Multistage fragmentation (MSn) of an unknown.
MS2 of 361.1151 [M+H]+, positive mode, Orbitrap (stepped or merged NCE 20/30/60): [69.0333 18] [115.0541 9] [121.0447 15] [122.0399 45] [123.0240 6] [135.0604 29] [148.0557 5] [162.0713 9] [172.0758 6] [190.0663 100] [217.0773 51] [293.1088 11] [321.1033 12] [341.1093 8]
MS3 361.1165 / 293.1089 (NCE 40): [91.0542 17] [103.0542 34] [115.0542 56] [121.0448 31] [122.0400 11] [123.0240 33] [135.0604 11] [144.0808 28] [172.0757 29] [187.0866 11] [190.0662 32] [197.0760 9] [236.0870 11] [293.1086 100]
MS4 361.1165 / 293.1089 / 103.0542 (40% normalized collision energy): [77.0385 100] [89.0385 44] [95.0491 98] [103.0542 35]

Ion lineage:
C19H16F3N2O2+, minus CH2F2O gives C18H14FN2O+
Formula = C19H15F3N2O2
Smiles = O=C(NCCc1coc(-c2ccc(F)cc2)n1)C(F)(F)c1ccccc1
